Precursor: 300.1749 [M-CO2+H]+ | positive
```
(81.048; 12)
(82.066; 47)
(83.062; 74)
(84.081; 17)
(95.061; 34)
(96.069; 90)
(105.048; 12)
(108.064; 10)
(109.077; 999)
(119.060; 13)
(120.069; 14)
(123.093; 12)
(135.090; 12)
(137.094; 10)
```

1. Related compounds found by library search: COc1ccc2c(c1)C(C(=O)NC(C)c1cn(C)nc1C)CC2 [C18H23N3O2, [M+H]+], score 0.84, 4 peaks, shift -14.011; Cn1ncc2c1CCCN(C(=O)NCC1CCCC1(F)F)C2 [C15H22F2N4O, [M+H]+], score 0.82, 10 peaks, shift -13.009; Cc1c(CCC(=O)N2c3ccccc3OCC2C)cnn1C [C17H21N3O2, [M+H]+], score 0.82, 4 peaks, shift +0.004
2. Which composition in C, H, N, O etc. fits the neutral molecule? C15H25N3O4S
3. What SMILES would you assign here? Cc1nc(C2CCN(S(=O)(=O)CCC(C)C)CC2)[nH]c1C(=O)O
4. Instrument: Bruker timsTOF Pro 2
5. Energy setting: 60 eV
6. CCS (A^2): 171.9
